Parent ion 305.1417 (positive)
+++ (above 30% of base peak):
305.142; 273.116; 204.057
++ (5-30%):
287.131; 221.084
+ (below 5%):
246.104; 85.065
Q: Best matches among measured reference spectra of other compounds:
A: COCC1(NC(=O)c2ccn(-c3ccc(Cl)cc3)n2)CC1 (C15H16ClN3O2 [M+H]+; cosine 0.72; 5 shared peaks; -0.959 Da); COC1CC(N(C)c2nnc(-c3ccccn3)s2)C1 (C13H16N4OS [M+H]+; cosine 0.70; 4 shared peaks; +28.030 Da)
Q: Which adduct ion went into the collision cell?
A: [M+H-CH3OH]+
Q: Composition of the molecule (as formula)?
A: C16H21FN4O3
Q: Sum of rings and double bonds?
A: 8
Q: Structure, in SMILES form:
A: CCC(NC(=O)c1nc(C)n(-c2ccc(F)cc2)n1)C(OC)OC
Q: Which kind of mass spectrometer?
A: Bruker timsTOF Pro 2
Q: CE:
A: 20 eV
Q: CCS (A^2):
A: 172.4
